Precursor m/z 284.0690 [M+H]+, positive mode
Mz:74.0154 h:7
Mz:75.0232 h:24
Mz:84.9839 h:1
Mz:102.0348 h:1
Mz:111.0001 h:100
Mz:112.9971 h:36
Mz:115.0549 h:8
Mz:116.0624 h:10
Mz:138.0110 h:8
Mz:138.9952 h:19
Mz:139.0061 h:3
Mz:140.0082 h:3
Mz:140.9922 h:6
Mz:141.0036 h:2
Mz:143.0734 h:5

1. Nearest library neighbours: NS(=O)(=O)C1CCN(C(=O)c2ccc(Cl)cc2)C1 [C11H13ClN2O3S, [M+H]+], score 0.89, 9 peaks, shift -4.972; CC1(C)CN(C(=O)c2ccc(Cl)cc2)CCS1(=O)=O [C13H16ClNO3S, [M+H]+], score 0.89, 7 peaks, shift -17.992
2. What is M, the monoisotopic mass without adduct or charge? 283.0611
3. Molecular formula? C13H14ClNO4
4. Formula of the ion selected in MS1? C13H15ClNO4+
5. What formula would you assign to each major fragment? 143.0734 C10H9N+, 138.9952 C7H4ClO+, 138.0110 C7H5ClN+, 111.0001 C6H4Cl+, 75.0232 C6H3+, 74.0154 C6H2+
6. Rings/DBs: 7
7. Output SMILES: COC(=O)C1(NC(=O)c2ccc(Cl)cc2)CCOC1
8. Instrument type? Bruker timsTOF Pro 2
9. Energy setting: 60 eV
10. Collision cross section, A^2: 160.0
